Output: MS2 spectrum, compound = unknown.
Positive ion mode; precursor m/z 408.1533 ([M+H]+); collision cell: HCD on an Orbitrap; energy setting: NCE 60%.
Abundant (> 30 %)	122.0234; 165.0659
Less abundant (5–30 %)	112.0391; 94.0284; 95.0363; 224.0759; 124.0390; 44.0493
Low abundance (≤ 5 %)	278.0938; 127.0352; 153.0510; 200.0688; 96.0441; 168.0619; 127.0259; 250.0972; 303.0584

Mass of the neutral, [M+H]+ basis: 408.1533 - 1.0073 = 407.1460 Da
75 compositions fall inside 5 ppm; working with C20H20F3N3O3 (+0.9 ppm; RDBE 11).
Taking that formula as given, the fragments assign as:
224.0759 C11H10F2N2O+, loss of C9H11FNO2
165.0659 C8H9N2O2+, loss of C12H12F3NO
124.0390 C6H6NO2+, loss of C14H15F3N2O
122.0234 C6H4NO2+, loss of C14H17F3N2O
112.0391 C5H6NO2+, loss of C15H15F3N2O
95.0363 C5H5NO+, loss of C15H16F3N2O2
94.0284 C5H4NO+, loss of C15H17F3N2O2
44.0493 C2H6N+, loss of C18H15F3N2O3
Cleaved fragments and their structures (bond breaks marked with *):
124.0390 *Oc1cncc(C(*)=O)c1
122.0234 *Oc1cncc(C(*)=O)c1
95.0363 *Oc1cncc(*)c1
94.0284 *Oc1cncc(*)c1
Pretty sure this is CC(C)Oc1cncc(C(=O)N2CCNC(=O)C2c2ccc(C(F)(F)F)cc2)c1 - formula checks out as C20H20F3N3O3.
